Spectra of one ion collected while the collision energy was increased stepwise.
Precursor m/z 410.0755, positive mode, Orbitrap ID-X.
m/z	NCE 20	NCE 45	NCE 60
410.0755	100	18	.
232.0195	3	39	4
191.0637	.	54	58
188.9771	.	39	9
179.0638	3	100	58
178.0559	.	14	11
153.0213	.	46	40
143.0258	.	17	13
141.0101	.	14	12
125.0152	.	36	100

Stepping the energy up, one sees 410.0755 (C18H21ClN3O2S2+) lose its lead to 125.0152 (C7H6Cl+).
Question: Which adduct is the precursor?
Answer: [M+H]+
Question: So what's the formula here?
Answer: C18H20ClN3O2S2
Question: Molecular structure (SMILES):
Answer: c1sccc1-c1c(C)nn(CCNS(=O)(=O)c2cccc(Cl)c2C)c1C
